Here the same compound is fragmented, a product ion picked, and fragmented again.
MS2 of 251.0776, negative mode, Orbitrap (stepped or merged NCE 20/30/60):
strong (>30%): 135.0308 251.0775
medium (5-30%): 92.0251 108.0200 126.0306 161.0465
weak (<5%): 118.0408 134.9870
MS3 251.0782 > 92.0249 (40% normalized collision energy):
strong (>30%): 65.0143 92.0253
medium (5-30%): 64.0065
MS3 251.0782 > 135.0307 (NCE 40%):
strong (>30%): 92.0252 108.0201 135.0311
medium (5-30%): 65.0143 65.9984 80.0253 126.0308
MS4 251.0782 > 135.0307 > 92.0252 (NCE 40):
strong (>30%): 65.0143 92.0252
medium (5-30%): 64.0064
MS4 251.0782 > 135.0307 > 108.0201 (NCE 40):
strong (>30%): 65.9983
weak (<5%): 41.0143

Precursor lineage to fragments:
C10H11N4O4- -(C5H8O3)-> C5H3N4O- -(CHNO)-> C4H2N3-
C10H11N4O4- -(C5H8O3)-> C5H3N4O- -(CHN)-> C4H2N3O-
1. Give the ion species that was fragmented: [M-H]-
2. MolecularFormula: C10H12N4O4
3. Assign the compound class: Purine nucleosides / Purine 2-deoxyribonucleosides
4. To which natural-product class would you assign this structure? Carbohydrates; Nucleosides; Purine nucleos(t)ides
5. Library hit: 2'-Deoxyinosine
6. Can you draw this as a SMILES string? O=c1nc[nH]c2c1ncn2C1CC(O)C(CO)O1
7. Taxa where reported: Homo sapiens
